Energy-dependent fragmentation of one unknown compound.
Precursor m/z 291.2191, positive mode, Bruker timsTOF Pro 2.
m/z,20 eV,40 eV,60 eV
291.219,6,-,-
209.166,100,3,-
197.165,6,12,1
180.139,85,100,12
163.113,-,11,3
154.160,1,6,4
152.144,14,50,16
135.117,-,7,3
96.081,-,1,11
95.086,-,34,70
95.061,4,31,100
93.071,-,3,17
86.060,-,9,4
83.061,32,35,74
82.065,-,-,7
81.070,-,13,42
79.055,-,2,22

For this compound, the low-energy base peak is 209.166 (C12H21N2O+) and the high-energy base peak is 95.061 (C5H7N2+).
adduct: [M+H]+
fragments: 209.166 C12H21N2O+, 197.165 C11H21N2O+, 180.139 C11H18NO+, 163.113 C11H15O+, 152.144 C10H18N+, 96.081 C6H10N+, 95.086 C7H11+, 95.061 C5H7N2+
formula: C16H26N4O
smiles: Cc1n[nH]cc1CNC(=O)N1CCCC2(CCCCC2)C1
